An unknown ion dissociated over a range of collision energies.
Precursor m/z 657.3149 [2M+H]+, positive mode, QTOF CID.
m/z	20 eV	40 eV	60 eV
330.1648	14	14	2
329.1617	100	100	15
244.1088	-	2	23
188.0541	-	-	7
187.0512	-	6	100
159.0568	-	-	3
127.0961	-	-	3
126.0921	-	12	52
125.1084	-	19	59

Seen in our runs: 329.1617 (C17H21N4O3+) tops the low-energy scan, 187.0512 (C10H7N2O2+) tops the high-energy scan.
{"fragments": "329.1617 C17H21N4O3+, 244.1088 C13H14N3O2+, 187.0512 C10H7N2O2+, 126.0921 C7H12NO+, 125.1084 C7H13N2+", "formula": "C17H20N4O3", "smiles": "Cc1nc2cc(C(=O)NC(C)CN3CCCC3=O)ccc2c(=O)[nH]1"}
